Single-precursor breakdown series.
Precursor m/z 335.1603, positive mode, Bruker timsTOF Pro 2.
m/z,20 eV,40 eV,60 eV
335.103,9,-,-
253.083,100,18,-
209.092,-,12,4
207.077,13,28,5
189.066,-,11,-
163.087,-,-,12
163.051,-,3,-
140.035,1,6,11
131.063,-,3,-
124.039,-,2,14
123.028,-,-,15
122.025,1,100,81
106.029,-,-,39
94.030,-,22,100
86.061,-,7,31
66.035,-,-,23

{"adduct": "[M+NH4]+", "fragments": "124.039 C6H6NO2+, 122.025 C6H4NO2+, 106.029 C6H4NO+, 94.030 C5H4NO+", "formula": "C17H19NO5", "smiles": "CCc1oc(C(=O)Nc2cc(COC)cc(C(=O)O)c2)cc1C"}
